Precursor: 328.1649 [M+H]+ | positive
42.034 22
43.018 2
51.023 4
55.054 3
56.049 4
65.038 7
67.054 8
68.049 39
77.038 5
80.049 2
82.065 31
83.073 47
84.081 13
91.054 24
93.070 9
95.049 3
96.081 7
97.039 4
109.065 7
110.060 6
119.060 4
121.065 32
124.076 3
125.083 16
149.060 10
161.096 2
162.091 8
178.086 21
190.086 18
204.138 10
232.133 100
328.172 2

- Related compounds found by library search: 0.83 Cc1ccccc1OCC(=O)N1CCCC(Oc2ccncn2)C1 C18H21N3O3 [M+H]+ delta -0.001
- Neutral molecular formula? C18H21N3O3
- Main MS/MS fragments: 232.133 C14H18NO2+; 178.086 C10H12NO2+; 121.065 C8H9O+; 91.054 C7H7+; 83.073 C5H9N+; 82.065 C5H8N+; 68.049 C4H6N+; 42.034 C2H4N+
- SMILES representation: Cc1ccccc1OCC(=O)N1CCC(Oc2cccnn2)CC1
- Which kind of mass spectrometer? Orbitrap ID-X, MSn scans merged into one pseudo-MS2
- Energy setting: merged NCE 15/20/40/60
